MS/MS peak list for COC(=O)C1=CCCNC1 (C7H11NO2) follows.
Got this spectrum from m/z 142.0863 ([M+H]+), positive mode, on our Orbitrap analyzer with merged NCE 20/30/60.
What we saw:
peak_mz: 53.038 59.048 81.033 101.003 110.060 113.059 142.086
Relative: 8 3 7 10 6 7 100
